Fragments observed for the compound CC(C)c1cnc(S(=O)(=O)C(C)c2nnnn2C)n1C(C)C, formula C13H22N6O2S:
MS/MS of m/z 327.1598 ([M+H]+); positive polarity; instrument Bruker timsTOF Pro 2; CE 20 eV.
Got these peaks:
327.161: 0.35,
285.114: 1.00,
257.108: 0.03,
217.101: 0.07,
199.091: 0.04,
193.148: 0.02,
192.151: 0.04,
179.155: 0.05,
175.054: 0.04,
157.044: 0.11,
153.139: 0.17,
150.103: 0.18,
137.108: 0.24,
111.093: 0.12,
83.062: 0.08
